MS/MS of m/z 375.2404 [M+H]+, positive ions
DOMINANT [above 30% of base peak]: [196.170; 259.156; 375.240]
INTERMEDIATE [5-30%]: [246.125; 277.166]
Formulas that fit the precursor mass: C20H30N4O3 (+3.6 ppm), C14H31N8O2P (+6.3 ppm), C19H35ClF4 (-8.6 ppm), C12H29F3N8O2 (-9.2 ppm); 30 CHNOPSFCl formulas within 10 ppm. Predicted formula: C20H30N4O3. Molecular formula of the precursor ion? C20H31N4O3+. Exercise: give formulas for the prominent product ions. 277.166 C14H21N4O2+, 259.156 C14H19N4O+, 196.170 C12H22NO+. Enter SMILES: CC(C)C(C)C(=O)N1CCCCC1CN(C)C(=O)c1cccc(C(N)=O)n1. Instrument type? Bruker timsTOF Pro 2. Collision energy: 20 eV. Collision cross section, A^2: 184.9.
